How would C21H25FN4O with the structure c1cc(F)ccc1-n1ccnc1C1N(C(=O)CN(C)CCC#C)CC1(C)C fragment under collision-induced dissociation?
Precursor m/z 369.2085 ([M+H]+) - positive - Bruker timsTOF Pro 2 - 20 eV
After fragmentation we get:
abundant, above 30% of base peak: 217.114
less abundant, 5-30%: 96.081	153.103	369.209
low abundance, below 5%: 286.136
